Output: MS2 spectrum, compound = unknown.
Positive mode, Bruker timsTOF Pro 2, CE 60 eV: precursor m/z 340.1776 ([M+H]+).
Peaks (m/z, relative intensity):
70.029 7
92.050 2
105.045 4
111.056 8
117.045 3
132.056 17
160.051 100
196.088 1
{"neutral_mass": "339.1695", "precursor_ion": "C18H22N5O2+", "fragments": "160.051 C8H6N3O+, 132.056 C7H6N3+, 117.045 C7H5N2+, 111.056 C5H7N2O+", "formula": "C18H21N5O2", "rdbe": "11", "groups": "amide; methoxy; benzene ring; imidazole; pyrimidine", "smiles": "COc1cc(C(=O)Nc2nc3ccccc3n2CCC(C)C)ncn1"}
